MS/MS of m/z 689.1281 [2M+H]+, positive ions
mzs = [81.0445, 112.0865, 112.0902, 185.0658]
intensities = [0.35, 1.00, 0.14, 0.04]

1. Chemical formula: C14H15Cl2FN4O
2. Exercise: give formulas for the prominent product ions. 112.0865 C5H10N3+; 81.0445 C4H5N2+
3. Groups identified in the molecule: urea; benzene ring; pyrazole; aryl fluoride; aryl chloride
4. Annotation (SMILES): CC(NC(=O)N(C)Cc1cc[nH]n1)c1cc(F)c(Cl)cc1Cl
5. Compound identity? 1-[1-(2,4-dichloro-5-fluorophenyl)ethyl]-3-methyl-3-[(1H-pyrazol-3-yl)methyl]urea
6. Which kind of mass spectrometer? Bruker timsTOF Pro 2
7. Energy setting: 60 eV
8. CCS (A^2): 233.9
